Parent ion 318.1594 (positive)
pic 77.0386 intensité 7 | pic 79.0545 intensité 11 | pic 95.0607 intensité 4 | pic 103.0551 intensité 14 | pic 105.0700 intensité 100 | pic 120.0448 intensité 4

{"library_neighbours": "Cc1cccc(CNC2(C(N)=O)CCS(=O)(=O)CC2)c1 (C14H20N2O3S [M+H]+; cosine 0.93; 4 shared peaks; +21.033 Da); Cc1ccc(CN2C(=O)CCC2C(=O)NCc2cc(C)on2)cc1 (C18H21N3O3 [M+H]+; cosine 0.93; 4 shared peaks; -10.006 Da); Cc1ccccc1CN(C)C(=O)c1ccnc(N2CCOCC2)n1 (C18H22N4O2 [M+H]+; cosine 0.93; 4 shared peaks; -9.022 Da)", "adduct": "[M+H]+", "candidate_formulas": "C20H19N3O (-2.2 ppm), C13H16FN9 (+2.7 ppm), C12H26ClF2N3S (+5.4 ppm), C19H24ClNO (-7.9 ppm); 29 CHNOPSFCl formulas within 10 ppm", "formula": "C20H19N3O", "fragments": "120.0448 C7H6NO+; 105.0700 C8H9+; 103.0551 C8H7+; 95.0607 C5H7N2+; 79.0545 C6H7+; 77.0386 C6H5+", "smiles": "Cc1ccccc1CNc1ccc(C(=O)Nc2cccnc2)cc1", "instrument": "Bruker timsTOF Pro 2", "collision_energy": "60 eV", "ccs": "191.0"}
